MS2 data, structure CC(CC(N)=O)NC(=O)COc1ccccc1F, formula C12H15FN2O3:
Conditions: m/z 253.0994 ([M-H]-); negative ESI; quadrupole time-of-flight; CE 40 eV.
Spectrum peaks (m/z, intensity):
LARGE [over 30%]: m/z 110.041, 111.025
MEDIUM [5 to 30%]: m/z 74.025, 90.035, 120.044
SMALL [up to 5%]: m/z 85.029, 91.019, 92.052, 148.040
CCS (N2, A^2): 157.2
